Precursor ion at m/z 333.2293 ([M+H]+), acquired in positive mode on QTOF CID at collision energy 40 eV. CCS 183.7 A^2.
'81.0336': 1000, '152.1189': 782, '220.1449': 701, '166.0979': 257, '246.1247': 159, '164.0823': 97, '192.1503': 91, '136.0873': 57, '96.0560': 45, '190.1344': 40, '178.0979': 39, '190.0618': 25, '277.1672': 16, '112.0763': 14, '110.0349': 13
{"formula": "C18H28N4O2", "fragments": "246.1247 C13H16N3O2+; 220.1449 C12H18N3O+; 192.1503 C11H18N3+; 190.1344 C11H16N3+; 166.0979 C8H12N3O+; 164.0823 C8H10N3O+; 136.0873 C7H10N3+; 81.0336 C5H5O+", "smiles": "CN(Cc1ccoc1)C(=O)Nc1cc(C(C)(C)C)nn1C(C)(C)C", "name": "1-(1,3-di-tert-butyl-1H-pyrazol-5-yl)-3-[(furan-3-yl)methyl]-3-methylurea"}
